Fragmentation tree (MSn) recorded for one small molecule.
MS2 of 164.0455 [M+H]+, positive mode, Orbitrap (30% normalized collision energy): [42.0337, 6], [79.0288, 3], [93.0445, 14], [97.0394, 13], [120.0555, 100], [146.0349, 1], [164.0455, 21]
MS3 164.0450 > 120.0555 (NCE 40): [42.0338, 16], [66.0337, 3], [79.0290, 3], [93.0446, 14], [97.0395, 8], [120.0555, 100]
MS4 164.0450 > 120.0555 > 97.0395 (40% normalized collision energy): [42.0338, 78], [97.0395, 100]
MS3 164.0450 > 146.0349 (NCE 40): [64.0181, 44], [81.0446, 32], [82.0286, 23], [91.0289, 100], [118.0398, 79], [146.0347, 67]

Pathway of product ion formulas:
C7H6N3O2+ -(CO2)-> C6H6N3+
C7H6N3O2+ -(H2O)-> C7H4N3O+
FORMULA	C7H5N3O2
SMILES	O=C(O)c1cnc2cccnn12
